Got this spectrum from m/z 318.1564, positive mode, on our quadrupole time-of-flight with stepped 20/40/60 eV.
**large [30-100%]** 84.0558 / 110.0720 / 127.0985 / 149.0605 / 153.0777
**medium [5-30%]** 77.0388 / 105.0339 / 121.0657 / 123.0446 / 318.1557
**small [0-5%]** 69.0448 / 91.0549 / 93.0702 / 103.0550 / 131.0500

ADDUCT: [M+H]+
FORMULA: C15H19N5O3
SMILES: CC(NC(=O)NCc1ccc2c(c1)OCCO2)c1nncn1C
